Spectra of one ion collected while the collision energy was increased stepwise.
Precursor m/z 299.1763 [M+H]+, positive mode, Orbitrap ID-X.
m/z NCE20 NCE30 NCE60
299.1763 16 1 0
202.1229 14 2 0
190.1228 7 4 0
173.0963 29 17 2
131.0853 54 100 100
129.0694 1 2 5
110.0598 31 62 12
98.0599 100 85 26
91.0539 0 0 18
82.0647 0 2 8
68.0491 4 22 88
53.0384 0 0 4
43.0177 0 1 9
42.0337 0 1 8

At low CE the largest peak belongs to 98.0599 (C5H8NO+); by high CE, 131.0853 (C10H11+) is largest.
1. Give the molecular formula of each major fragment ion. 202.1229 C13H16NO+, 173.0963 C12H13O+, 131.0853 C10H11+, 110.0598 C6H8NO+, 98.0599 C5H8NO+, 91.0539 C7H7+, 68.0491 C4H6N+
2. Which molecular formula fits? C18H22N2O2
3. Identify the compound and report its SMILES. c12ccccc1C(CC(=O)NCc1c(C)noc1C)CCC2
